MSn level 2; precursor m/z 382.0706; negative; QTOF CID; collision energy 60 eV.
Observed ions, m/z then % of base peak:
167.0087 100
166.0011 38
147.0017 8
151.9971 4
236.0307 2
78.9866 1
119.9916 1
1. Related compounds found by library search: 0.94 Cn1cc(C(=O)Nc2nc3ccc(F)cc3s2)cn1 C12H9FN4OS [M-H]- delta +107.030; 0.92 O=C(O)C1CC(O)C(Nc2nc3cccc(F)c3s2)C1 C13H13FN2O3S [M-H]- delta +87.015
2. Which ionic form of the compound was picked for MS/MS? [M-H]-
3. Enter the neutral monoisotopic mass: 383.0774
4. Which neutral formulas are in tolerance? C14H19ClFNO8 (-1.2 ppm), C16H18FN3O3S2 (+1.3 ppm), C10H23ClFN3O5S2 (+7.1 ppm); 161 CHNOPSFCl formulas within 10 ppm
5. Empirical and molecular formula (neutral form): C16H18FN3O3S2
6. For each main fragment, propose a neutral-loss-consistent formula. 167.0087 C7H4FN2S-, 151.9971 C7H3FNS-, 147.0017 C7H3N2S-
7. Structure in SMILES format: O=C(CN(C1CC1)C1CCS(=O)(=O)C1)Nc1nc2ccc(F)cc2s1
